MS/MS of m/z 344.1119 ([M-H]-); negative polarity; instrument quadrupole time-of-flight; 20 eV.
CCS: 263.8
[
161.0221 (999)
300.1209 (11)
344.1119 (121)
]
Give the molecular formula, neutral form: C16H18F3NO4. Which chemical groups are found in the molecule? carboxylic acid; amide; benzene ring; piperidine; trifluoromethyl. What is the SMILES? c1ccc(OC(C)C(=O)N2CCCC(C(=O)O)C2)c(C(F)(F)F)c1.
